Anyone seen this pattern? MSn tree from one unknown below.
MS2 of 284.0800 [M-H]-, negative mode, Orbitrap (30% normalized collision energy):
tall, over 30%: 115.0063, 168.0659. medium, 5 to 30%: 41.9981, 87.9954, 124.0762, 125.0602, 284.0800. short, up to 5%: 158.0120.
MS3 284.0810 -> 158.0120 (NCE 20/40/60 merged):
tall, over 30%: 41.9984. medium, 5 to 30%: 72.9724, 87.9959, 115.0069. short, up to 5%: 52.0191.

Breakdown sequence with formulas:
C12H15ClN3O3- -(C7H10O2)-> C5H5ClN3O-
{"formula": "C12H16ClN3O3", "smiles": "Cn1ncc(Cl)c1C(=O)NC1CCC(C(=O)O)CC1", "name": "4-(4-chloro-1-methyl-1H-pyrazole-5-amido)cyclohexane-1-carboxylic acid"}
